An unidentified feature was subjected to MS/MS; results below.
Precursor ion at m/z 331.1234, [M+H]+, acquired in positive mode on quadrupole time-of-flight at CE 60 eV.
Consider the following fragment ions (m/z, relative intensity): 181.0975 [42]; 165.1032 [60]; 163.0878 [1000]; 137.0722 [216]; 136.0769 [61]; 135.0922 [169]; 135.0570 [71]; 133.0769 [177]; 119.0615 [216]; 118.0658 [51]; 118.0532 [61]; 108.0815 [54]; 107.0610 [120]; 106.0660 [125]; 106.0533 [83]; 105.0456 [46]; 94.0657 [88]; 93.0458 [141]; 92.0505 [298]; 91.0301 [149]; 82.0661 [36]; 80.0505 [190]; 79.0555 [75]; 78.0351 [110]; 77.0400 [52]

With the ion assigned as [M+H]+, the free molecule has mass 331.1234 - 1.0073 = 330.1161.
Taking C16H18N4O2S from the 66 candidates at 10 ppm (+3.3 ppm error, RDBE 10).
Peak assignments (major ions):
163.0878 C9H11N2O+, loss of C7H8N2OS
137.0722 C7H9N2O+, loss of C9H10N2OS
133.0769 C8H9N2+, loss of C8H10N2O2S
119.0615 C7H7N2+, loss of C9H12N2O2S
80.0505 C5H6N+, loss of C11H13N3O2S
Annotated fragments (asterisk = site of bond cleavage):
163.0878 *c1cc(N2CCOCC2)ccn1
80.0505 *c1ccnc(*)c1
Formula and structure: C16H18N4O2S; O=C(Nc1nc(C2CC2)cs1)c1cc(N2CCOCC2)ccn1
